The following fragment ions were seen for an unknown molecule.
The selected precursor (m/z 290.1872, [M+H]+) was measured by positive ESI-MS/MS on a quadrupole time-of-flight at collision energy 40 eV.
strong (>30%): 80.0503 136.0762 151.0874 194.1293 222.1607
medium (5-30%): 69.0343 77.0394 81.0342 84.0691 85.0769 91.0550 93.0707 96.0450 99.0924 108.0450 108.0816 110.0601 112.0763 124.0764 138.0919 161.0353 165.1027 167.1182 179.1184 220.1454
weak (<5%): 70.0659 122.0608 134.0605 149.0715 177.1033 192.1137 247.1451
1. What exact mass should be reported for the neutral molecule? 289.1790
2. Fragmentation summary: 222.1607 C12H20N3O+; 194.1293 C10H16N3O+; 151.0874 C8H11N2O+; 136.0762 C8H10NO+; 80.0503 C5H6N+
3. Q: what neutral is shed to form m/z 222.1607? C4H4O
4. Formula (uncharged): C16H23N3O2
5. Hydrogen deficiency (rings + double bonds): 7
6. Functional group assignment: amide, tertiary amine, pyridine, piperazine
7. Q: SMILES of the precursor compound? CCOc1cccc(CN2CCN(C(=O)C3CC3)CC2)n1
